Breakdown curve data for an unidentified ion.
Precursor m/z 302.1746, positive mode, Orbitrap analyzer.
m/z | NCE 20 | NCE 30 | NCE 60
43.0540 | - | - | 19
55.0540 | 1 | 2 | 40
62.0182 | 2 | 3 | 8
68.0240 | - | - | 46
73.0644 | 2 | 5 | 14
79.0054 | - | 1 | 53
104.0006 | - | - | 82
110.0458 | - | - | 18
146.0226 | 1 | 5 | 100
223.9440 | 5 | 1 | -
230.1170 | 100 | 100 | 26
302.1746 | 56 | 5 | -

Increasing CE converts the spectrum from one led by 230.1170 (C9H17ClN5+) to one led by 146.0226 (C3H5ClN5+).
ADDUCT: [M+H]+
FRAGMENTS: 230.1170 C9H17ClN5+, 146.0226 C3H5ClN5+, 110.0458 C3H4N5+, 73.0644 C4H9O+, 55.0540 C4H7+, 43.0540 C3H7+
FORMULA: C13H24ClN5O
CLASS: Organoheterocyclic compounds > Triazines > Aminotriazines
SMILES: C(CCC)CCNc1nc(Cl)nc(NC(C)(C)CO)n1
NAME: 2-{[4-chloro-6-(hexylamino)-1,3,5-triazin-2-yl]amino}-2-methyl-1-propanol
